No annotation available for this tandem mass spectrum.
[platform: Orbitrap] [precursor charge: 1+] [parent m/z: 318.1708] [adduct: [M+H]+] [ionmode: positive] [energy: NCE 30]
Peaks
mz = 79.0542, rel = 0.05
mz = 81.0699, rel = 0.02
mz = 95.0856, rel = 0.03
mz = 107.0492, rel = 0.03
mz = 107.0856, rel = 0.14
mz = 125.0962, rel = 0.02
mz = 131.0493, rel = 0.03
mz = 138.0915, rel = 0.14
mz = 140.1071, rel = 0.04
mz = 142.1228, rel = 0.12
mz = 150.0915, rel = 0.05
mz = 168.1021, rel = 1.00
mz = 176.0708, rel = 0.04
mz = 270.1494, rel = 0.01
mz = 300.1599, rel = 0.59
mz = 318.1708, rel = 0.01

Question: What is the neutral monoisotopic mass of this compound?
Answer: 317.1627
Question: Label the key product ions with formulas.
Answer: 300.1599 C18H22NO3+, 168.1021 C9H14NO2+, 142.1228 C8H16NO+, 138.0915 C8H12NO+, 107.0856 C8H11+
Question: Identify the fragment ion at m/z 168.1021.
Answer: C9H14NO2+
Question: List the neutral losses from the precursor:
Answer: H2O (water) to 300.1599
Question: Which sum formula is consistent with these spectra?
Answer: C18H23NO4
Question: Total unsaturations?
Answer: 8
Question: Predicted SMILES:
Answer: O=C(O)C(CC(=O)N1CCC2(CCOCC2)C1)c1ccccc1
